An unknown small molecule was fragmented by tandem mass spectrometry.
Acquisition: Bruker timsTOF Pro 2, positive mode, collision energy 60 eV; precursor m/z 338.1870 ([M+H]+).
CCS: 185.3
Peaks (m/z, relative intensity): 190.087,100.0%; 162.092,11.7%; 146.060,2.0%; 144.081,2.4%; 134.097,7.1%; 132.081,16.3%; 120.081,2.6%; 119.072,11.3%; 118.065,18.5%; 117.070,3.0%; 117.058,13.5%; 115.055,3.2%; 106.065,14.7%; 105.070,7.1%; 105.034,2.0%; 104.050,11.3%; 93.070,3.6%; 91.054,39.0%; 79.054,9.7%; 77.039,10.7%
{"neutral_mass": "337.1790", "precursor_ion": "C20H24N3O2+", "formula": "C20H23N3O2", "rdbe": "11", "smiles": "O=C(c1ccc(N2CCOCC2)cc1)N(Cc1ccccn1)C1CC1"}
